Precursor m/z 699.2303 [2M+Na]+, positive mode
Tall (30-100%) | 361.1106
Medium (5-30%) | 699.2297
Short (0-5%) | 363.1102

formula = C18H18N4OS
fragments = 361.1106 C18H18N4NaOS+
rdbe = 12
instrument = Bruker timsTOF Pro 2
collision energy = 20 eV
ccs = 254.1
